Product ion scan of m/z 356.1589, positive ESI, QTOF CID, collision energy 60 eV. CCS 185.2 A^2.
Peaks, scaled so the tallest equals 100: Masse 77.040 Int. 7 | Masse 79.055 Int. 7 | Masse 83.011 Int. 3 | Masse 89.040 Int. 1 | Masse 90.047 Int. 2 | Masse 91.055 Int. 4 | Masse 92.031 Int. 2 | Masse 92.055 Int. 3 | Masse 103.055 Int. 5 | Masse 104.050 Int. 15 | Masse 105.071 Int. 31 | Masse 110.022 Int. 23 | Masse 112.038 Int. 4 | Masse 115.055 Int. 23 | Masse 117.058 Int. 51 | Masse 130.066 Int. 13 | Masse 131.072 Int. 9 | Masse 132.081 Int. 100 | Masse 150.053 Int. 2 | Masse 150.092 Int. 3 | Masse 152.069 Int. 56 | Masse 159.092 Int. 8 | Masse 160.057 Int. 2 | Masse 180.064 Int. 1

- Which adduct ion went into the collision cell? [M+H]+
- Monoisotopic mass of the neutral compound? 355.1508
- Formula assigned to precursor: C17H21F3N3O2+
- Main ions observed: 159.092 C7H12FN2O+, 152.069 C6H9F3N+, 132.081 C9H10N+, 131.072 C9H9N+, 130.066 C6H9FNO+, 117.058 C5H8FNO+, 112.038 C3H5F3N+, 110.022 C3H3F3N+
- m/z 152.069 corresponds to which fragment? C6H9F3N+
- Single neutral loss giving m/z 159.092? C10H9F2NO
- Formula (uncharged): C17H20F3N3O2
- Degrees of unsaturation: 8
- Which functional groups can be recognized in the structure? amide; lactam; pyridine; trifluoromethyl
- Compound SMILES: O=C(NC1CCCN(CC(F)(F)F)C1=O)c1ccc2c(n1)CCCC2
